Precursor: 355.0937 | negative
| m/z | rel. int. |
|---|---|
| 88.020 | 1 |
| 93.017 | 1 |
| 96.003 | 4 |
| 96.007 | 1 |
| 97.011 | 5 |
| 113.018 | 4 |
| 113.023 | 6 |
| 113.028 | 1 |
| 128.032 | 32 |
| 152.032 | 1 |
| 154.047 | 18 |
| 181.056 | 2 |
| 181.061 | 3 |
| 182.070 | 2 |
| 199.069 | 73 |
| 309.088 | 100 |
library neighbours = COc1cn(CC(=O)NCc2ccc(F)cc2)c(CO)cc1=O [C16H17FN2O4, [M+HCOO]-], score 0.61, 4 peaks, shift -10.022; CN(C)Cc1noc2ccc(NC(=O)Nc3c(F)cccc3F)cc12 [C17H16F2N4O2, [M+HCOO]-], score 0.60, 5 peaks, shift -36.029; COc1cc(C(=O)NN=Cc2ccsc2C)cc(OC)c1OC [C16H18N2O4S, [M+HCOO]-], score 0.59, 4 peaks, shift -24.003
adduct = [M+HCOO]-
neutral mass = 310.0951
candidate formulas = C15H16F2N2OS (+1.1 ppm), C11H19ClF4O3 (-1.3 ppm), C10H11F5N6 (-3.3 ppm), C11H23N2O2PS2 (+5.3 ppm); 60 CHNOPSFCl formulas within 10 ppm
formula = C15H16F2N2OS
groups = amide, aniline nitrogen, benzene ring, thiophene, aryl fluoride
smiles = CC(Nc1ccc(F)c(F)c1)C(=O)NCCc1cccs1
instrument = Bruker timsTOF Pro 2
collision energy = 20/40/60 eV combined
ccs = 175.5
